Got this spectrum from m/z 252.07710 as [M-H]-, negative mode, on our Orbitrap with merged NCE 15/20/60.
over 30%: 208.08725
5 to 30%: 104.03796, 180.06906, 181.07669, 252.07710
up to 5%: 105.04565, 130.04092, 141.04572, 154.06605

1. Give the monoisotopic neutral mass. 253.0851
2. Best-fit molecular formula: C14H11N3O2
3. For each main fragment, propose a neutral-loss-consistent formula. 208.08725 C13H10N3-; 141.04572 C9H5N2-
4. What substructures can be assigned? carboxylic acid, benzene ring, pyrazole
5. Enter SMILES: O=C(O)c1c[nH]cc1-c1cnn(-c2ccccc2)c1
